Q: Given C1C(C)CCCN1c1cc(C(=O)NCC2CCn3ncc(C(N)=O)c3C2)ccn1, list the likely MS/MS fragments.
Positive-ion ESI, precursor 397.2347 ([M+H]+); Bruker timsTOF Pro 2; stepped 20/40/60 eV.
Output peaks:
up to 5%: 118.0615 / 132.0696 / 133.0401 / 158.0851 / 175.1232 / 312.1460 / 338.1622 / 352.1905 | 5 to 30%: 131.0621 / 145.0768 / 146.0959 / 148.1123 / 161.0712 / 201.1026 | over 30%: 173.1076 / 380.2085 / 397.2352
Ion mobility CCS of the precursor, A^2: 198.5
